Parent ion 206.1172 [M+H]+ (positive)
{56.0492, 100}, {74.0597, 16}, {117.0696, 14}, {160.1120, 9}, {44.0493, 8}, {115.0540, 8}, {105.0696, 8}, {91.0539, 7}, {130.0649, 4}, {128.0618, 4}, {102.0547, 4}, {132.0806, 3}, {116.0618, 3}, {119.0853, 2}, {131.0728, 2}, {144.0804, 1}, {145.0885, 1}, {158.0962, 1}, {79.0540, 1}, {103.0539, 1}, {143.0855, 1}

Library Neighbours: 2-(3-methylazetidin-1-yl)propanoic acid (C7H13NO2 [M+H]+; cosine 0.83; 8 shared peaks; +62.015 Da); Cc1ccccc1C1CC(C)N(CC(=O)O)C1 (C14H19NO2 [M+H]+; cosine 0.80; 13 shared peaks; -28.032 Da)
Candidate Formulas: C12H15NO2 (-1.7 ppm), C7H16ClN5 (+2.4 ppm)
Formula: C12H15NO2
Diagnostic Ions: 91.0539 = benzyl/tropylium
Smiles: CC(C(=O)O)N1CCc2ccccc2C1
Instrument: Orbitrap ID-X
Collision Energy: NCE 60
